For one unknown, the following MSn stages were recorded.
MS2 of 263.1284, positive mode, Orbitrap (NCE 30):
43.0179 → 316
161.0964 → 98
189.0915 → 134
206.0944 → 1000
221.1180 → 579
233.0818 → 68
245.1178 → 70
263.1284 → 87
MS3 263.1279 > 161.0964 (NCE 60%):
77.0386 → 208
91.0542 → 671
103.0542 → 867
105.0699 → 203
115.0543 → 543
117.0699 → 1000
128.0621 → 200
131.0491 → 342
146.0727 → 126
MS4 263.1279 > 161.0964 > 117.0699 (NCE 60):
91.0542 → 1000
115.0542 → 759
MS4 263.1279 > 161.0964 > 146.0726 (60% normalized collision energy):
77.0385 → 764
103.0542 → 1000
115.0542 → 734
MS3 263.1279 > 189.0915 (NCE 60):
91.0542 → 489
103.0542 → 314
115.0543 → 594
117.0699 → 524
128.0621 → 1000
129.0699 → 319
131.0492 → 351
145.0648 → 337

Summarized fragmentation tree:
C15H19O4+ -(C4H6O3)-> C11H13O+ -(C2H4O)-> C9H9+
C15H19O4+ -(C4H6O3)-> C11H13O+ -(CH3)-> C10H10O+
C15H19O4+ -(C3H6O2)-> C12H13O2+
- Adduct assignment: [M+H]+
- MolecularFormula: C15H18O4
- Which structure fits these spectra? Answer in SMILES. COc1cc(C(C)=O)c(OC)c2c1OC(C)(C)C=C2
